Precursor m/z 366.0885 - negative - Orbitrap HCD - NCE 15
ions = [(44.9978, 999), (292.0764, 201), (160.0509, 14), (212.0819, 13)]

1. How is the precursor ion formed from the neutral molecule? [M+HCOO]-
2. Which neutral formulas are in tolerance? C13H15N5O3S (+2.3 ppm), C18H12FN3O2 (-3.3 ppm), C19H16NO2P (-4.9 ppm); 36 CHNOPSFCl formulas within 5 ppm
3. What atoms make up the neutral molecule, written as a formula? C13H15N5O3S
4. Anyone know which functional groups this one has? amide; sulfone; benzene ring; pyrrolidine
5. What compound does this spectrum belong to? 1-[2-(3-methanesulfonylpyrrolidine-1-carbonyl)phenyl]-1H-1,2,3,4-tetrazole
6. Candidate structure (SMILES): CS(=O)(=O)C1CCN(C(=O)c2ccccc2-n2cnnn2)C1
